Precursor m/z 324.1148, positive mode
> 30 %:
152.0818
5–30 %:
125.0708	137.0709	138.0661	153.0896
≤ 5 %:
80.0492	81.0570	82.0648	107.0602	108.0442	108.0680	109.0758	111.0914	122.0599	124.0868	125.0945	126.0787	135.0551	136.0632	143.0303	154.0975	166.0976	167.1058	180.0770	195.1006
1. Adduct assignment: [M+H]+
2. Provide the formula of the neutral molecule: C15H15F2N3O3
3. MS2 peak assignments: 153.0896 C7H11N3O+; 152.0818 C7H10N3O+; 125.0708 C6H9N2O+
4. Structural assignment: Cn1[nH]c(=O)c2c1CN(C(=O)COc1cc(F)cc(F)c1)CC2
5. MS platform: Orbitrap ID-X
6. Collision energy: 45% (normalized)
